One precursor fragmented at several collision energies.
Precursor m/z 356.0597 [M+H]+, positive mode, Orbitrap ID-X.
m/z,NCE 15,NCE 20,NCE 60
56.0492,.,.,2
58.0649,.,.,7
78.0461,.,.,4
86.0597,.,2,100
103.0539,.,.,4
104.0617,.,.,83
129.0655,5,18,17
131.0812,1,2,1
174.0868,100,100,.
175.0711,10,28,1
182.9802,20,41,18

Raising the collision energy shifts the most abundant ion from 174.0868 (C6H12N3O3+) to 86.0597 (C4H8NO+).
{"fragments": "182.9802 C8H8Br+, 174.0868 C6H12N3O3+, 129.0655 C5H9N2O2+, 104.0617 C8H8+, 86.0597 C4H8NO+", "formula": "C14H18BrN3O3", "smiles": "CC(NC(=O)N1CCOC(C(N)=O)C1)c1ccc(Br)cc1"}
